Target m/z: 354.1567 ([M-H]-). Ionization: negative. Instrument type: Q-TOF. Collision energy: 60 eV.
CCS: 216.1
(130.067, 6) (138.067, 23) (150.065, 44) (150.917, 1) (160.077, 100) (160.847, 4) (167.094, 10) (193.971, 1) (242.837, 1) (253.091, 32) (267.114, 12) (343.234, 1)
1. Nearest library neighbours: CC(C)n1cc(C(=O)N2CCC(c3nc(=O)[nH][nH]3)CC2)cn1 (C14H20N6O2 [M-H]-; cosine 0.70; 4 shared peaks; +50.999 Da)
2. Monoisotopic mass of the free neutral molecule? 355.1644
3. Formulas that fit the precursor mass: C15H25ClF3N3O (+0.4 ppm), C13H22ClN9O (+1.1 ppm), C18H21N5O3 (-1.3 ppm), C10H23ClFN9O2 (-2.1 ppm), C18H24ClF2N3 (+3.6 ppm); 47 CHNOPSFCl formulas within 10 ppm
4. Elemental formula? C18H21N5O3
5. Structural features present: amide; lactam; benzene ring; piperidine
6. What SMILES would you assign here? C1CCC(c2nc(=O)[nH][nH]2)N(C(=O)c2ccc3c(c2)CCC(=O)N3C)C1
7. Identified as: 1-methyl-6-[2-(5-oxo-2,5-dihydro-1H-1,2,4-triazol-3-yl)piperidine-1-carbonyl]-1,2,3,4-tetrahydroquinolin-2-one
